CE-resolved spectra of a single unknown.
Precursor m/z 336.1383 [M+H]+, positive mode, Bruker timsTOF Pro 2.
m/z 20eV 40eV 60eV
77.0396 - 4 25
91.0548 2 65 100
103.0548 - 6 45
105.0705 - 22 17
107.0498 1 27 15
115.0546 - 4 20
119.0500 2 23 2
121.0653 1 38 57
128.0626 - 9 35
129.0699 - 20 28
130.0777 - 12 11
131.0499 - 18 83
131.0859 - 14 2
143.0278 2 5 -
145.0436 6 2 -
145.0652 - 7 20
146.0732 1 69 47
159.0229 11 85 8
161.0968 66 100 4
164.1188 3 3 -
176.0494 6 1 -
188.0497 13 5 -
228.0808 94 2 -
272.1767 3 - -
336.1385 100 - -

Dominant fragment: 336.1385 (C16H22N3O3S+) at low energy, 91.0548 (C7H7+) at high energy.
fragments	228.0808 C9H14N3O2S+, 161.0968 C11H13O+, 146.0732 C5H12N3S+, 145.0652 C10H9O+, 131.0859 C10H11+, 131.0499 C9H7O+, 130.0777 C10H10+, 129.0699 C10H9+
formula	C16H21N3O3S
smiles	C1(c2ccccc2OC)CCCN1S(=O)(=O)c1cn(C)c(C)n1
name	4-{[2-(2-methoxyphenyl)pyrrolidin-1-yl]sulfonyl}-1,2-dimethyl-1H-imidazole
